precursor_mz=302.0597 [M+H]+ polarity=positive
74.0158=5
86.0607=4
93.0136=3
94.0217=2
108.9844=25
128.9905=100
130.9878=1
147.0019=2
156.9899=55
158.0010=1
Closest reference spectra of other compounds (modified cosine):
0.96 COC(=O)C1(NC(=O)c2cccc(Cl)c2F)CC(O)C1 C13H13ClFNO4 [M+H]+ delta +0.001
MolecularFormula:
C13H13ClFNO4
Annotate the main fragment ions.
128.9905 C6H3ClF+, 108.9844 C6H2Cl+, 86.0607 C4H8NO+
Please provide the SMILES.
O=C(O)CC1COCCN1C(=O)c1ccc(F)c(Cl)c1
Identity:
2-[4-(3-chloro-4-fluorobenzoyl)morpholin-3-yl]acetic acid
Which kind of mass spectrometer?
Bruker timsTOF Pro 2
Energy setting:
60 eV
CCS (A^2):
162.7
